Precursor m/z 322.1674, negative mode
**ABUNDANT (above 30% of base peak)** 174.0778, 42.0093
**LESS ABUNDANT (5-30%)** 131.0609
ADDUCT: [M-H]-
NEUTRAL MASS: 323.1746
CANDIDATE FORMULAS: C18H21N5O (+0.2 ppm), C10H22F5N5O (+0.7 ppm), C15H22FN5O2 (-3.3 ppm); 11 CHNOPSFCl formulas within 5 ppm
FORMULA: C18H21N5O
FRAGMENTS: 174.0778 C8H8N5-
SMILES: Cc1ccc(-n2nnnc2NCC(O)c2cc(C)cc(C)c2)cc1
INSTRUMENT: Orbitrap ID-X
COLLISION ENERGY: 30% (normalized)
